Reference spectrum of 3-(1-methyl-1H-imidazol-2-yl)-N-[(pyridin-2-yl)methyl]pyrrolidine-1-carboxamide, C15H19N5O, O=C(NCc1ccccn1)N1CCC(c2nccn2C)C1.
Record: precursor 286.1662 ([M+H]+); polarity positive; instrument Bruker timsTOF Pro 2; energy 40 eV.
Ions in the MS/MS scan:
intense [> 30 %]: [152.119	135.056	123.092	92.050]
moderate [5–30 %]: [178.099	135.092	133.076	121.076	109.077	95.061	83.061]
faint [≤ 5 %]: [122.084	120.069	119.061	96.068]
